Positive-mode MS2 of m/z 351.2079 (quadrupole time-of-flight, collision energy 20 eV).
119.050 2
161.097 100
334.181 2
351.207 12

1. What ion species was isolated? [M+H]+
2. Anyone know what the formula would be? C22H26N2O2
3. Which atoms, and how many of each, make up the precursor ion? C22H27N2O2+
4. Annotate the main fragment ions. 161.097 C11H13O+
5. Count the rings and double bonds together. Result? 11
6. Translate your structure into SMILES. CC1(C)Cc2cccc(CNCc3cccc(N4CCCC4=O)c3)c2O1
7. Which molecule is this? 1-[3-({[(2,2-dimethyl-2,3-dihydro-1-benzofuran-7-yl)methyl]amino}methyl)phenyl]pyrrolidin-2-one
